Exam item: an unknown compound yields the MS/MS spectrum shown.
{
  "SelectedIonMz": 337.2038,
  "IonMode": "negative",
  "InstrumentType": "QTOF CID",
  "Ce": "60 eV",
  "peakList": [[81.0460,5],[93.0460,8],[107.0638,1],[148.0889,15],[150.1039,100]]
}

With [M-H]- as the ion type, we get M = 337.2038 + 1.0073 = 338.2111.
Taking C20H26N4O from the 26 candidates at 10 ppm (+1.2 ppm error, RDBE 10).
The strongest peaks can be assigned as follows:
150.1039 C8H12N3-, loss of C12H13NO
148.0889 C8H10N3-, loss of C12H15NO
93.0460 C5H5N2-, loss of C15H20N2O
81.0460 C4H5N2-, loss of C16H20N2O
Give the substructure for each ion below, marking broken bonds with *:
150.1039 *N1CCCC(c2ncc[nH]2)C1
148.0889 *N1CCCC(c2ncc[nH]2)C1
81.0460 *C(*)c1ncc[nH]1
Annotated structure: N-[cyclobutyl(phenyl)methyl]-3-(1H-imidazol-2-yl)piperidine-1-carboxamide (C20H26N4O), O=C(NC(c1ccccc1)C1CCC1)N1CCCC(c2ncc[nH]2)C1
